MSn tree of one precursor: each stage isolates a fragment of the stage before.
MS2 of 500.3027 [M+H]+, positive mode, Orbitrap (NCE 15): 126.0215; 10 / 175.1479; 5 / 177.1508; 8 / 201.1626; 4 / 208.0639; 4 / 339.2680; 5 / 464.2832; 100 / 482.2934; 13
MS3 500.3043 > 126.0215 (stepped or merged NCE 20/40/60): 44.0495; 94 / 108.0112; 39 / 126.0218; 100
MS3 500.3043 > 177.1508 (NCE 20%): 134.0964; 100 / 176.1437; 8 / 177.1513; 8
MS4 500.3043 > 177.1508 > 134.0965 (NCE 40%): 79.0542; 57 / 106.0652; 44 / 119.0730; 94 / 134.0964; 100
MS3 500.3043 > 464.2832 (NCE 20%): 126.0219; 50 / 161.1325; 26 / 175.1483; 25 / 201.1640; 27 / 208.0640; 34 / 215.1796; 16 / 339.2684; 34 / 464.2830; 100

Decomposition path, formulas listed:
C26H46NO6S+ -(C24H38O3)-> C2H8NO3S+
C26H46NO6S+ -(C14H27O6S)-> C12H19N+ -(C3H7)-> C9H12N+
C26H46NO6S+ -(H4O2)-> C26H42NO4S+
FORMULA: C26H45NO6S
SMILES: C1(O)CC2C(CCC3CC(O)CCC32C)C2CCC(C(C)CCC(=O)NCCS(=O)(=O)O)C12C
NAME: Taurodeoxycholic acid
MAIN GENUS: Homo
